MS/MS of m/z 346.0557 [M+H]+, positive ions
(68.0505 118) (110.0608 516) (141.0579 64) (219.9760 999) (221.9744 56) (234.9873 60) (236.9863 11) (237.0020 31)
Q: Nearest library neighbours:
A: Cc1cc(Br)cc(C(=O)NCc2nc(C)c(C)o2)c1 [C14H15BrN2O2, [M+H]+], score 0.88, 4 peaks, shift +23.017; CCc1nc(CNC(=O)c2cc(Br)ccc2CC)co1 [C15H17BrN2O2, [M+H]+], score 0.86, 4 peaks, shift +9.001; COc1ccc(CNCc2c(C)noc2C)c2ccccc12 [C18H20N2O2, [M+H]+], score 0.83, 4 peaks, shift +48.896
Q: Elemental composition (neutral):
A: C16H16BrN3O
Q: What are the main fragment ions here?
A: 234.9873 C10H8BrN2+; 219.9760 C10H7BrN+; 141.0579 C10H7N+; 110.0608 C6H8NO+; 68.0505 C4H6N+
Q: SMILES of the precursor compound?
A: Cc1noc(C)c1CNCc1cc(Br)cc2cccnc12
Q: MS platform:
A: Bruker timsTOF Pro 2
Q: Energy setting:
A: 40 eV
Q: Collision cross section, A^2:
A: 169.9
